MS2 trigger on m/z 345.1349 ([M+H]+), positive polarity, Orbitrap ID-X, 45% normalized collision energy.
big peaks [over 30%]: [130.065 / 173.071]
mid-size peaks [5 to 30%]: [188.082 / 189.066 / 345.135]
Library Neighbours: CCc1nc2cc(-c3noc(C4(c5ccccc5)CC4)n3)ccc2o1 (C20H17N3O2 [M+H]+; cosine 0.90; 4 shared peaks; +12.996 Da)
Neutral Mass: 344.1273
Formula: C20H16N4O2
Fragments: 188.082 C10H10N3O+; 130.065 C9H8N+
Rdbe: 15
Smiles: CCc1nc2cc(-c3noc(Cc4c[nH]c5ccccc45)n3)ccc2o1
Name: 2-ETHYL-5-{5-[(1H-INDOL-3-YL)METHYL]-1,2,4-OXADIAZOL-3-YL}-1,3-BENZOXAZOLE
